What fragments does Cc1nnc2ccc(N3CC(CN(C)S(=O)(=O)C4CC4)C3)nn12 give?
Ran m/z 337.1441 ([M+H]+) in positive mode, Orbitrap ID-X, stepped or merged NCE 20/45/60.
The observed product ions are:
<5%:
119.0601 / 134.0584 [C6H6N4+] / 160.0868 / 189.1008 [C9H11N5+] / 190.1087 [C9H12N5+] / 231.1354 [C11H15N6+]
5-30%:
135.0663 [C6H7N4+] / 161.0820 [C8H9N4+] / 162.0903 / 188.0931 [C9H10N5+]
>30%:
162.0772 [C7H8N5+] / 337.1440 [C14H21N6O2S+]
